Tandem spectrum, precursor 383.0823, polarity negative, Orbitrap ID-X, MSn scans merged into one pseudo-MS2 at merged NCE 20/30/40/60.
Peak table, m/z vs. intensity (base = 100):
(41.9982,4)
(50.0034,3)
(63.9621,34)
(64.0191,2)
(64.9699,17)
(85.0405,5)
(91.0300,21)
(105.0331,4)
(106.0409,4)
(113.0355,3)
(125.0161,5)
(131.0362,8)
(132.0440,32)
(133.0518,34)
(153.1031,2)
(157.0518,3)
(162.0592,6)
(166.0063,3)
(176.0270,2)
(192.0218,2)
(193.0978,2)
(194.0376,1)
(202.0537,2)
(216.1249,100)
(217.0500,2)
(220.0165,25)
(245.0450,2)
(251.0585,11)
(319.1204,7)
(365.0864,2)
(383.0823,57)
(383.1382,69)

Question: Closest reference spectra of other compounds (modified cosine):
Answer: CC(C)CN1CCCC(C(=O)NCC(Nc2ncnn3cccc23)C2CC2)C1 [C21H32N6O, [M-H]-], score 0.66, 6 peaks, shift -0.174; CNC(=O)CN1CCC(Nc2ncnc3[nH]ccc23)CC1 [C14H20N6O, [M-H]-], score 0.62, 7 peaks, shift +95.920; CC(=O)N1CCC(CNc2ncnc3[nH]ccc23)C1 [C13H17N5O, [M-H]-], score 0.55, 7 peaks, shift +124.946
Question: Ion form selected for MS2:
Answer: [M-H]-
Question: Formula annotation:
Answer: C17H21ClN2O4S
Question: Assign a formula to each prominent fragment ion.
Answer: 319.1204 C17H20ClN2O2-; 251.0585 C12H12ClN2O2-; 220.0165 C11H7ClNO2-; 162.0592 C6H12NO2S-; 91.0300 C5H3N2-; 85.0405 C3H5N2O-; 64.9699 HO2S-; 63.9621 O2S-
Question: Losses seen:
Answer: O2S (sulfur dioxide) to 319.1204
Question: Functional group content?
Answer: amide, sulfone, benzene ring, aryl chloride
Question: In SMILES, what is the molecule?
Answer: CN(C(=O)CNC(=O)C=Cc1cccc(Cl)c1)C1CCS(=O)(=O)CC1
